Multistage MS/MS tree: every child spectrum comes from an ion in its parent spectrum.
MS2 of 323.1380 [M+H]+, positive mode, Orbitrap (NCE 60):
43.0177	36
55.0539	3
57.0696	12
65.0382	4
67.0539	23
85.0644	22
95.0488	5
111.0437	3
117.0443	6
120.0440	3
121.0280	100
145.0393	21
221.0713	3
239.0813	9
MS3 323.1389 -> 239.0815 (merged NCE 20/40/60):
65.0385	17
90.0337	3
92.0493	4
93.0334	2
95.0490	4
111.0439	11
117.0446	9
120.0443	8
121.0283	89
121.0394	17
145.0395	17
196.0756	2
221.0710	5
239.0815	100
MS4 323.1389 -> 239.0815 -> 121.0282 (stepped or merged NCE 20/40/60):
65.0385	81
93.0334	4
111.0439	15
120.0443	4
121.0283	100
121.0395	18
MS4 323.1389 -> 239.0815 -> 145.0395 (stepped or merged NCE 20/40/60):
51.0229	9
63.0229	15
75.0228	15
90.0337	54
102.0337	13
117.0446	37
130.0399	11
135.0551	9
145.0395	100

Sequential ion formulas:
C19H19N2O3+ -(C5H8O)-> C14H11N2O2+ -(C7H6N2)-> C7H5O2+
C19H19N2O3+ -(C5H8O)-> C14H11N2O2+ -(C6H6O)-> C8H5N2O+
Anyone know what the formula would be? C19H18N2O3
Structure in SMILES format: N#Cc1ccccc1NC(=O)c1ccc(OCC2CCCO2)cc1
Name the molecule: N-(2-cyanophenyl)-4-(tetrahydro-2-furanylmethoxy)benzamide
